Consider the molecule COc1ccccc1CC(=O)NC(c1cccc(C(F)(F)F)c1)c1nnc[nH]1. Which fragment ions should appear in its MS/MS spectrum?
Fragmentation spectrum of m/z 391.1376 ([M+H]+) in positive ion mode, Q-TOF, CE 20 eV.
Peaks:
121.0658	142
166.0872	50	C9H12NO2+
174.0535	42	C8H7F3N+
226.0594	999	C10H7F3N3+
243.0863	278	C10H10F3N4+
346.1169	38
391.1392	146	C19H18F3N4O2+
Ion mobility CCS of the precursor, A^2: 185.2
